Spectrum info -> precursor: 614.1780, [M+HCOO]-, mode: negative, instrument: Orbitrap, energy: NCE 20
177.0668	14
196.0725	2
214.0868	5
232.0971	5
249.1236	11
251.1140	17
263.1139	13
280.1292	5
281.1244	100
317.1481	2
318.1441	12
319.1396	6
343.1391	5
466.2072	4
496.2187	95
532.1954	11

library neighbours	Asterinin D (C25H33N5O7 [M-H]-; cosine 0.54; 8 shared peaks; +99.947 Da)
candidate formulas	C16H34ClF5N5O7P (-1.2 ppm), C25H33Cl2N5O6 (-1.7 ppm), C27H29ClFN7O2S (+3.9 ppm); 283 CHNOPSFCl formulas within 5 ppm
formula	C25H33Cl2N5O6
np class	Amino acids and Peptides > Oligopeptides
groups	lactam; alcohol; benzene ring; pyrrolidine
smiles	CCC1NC(=O)C2C(Cl)C(Cl)CN2C(=O)C(CC)NC(=O)CC(c2ccccc2)NC(=O)C(CO)NC1=O
name	actinc
reported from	Aster tataricus
